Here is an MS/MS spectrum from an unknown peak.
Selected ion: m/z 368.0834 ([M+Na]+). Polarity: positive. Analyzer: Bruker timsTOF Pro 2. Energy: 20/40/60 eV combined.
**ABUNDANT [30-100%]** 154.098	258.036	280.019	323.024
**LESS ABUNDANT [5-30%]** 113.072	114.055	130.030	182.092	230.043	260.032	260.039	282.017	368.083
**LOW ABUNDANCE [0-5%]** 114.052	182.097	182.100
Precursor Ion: C12H19N5NaO3S2+
Neutral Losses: C2H7N (dimethylamine or ethylamine) to 323.024
Formula: C12H19N5O3S2
Smiles: CCNC(=O)NC(=O)C(C)Sc1nnc(N2CCOCC2)s1
Name: 3-ethyl-1-(2-{[5-(morpholin-4-yl)-1,3,4-thiadiazol-2-yl]sulfanyl}propanoyl)urea
